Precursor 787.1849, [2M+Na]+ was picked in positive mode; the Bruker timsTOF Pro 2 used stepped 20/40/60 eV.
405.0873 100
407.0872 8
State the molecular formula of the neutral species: C20H18N2O4S
